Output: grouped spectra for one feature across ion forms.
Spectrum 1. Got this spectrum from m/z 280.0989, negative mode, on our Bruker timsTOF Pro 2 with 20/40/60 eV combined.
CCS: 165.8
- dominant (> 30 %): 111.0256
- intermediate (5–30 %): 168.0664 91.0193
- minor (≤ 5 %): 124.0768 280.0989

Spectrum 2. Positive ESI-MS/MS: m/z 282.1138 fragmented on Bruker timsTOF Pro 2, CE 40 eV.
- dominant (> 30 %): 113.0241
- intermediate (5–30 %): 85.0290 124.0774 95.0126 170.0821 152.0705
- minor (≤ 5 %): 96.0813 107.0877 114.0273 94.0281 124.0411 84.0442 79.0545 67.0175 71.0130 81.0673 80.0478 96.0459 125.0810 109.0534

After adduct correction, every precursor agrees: 281.1062 from 280.0989 as [M-H]-; 281.1065 from 282.1138 as [M+H]+.
- Assigned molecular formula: C14H16FNO4
- Identify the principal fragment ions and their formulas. from the [M-H]- precursor, 168.0664 C8H10NO3-; 124.0768 C7H10NO-; 111.0256 C6H4FO-; 91.0193 C6H3O-
- What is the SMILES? CC(CNC(=O)C1CC1C(=O)O)Oc1ccccc1F
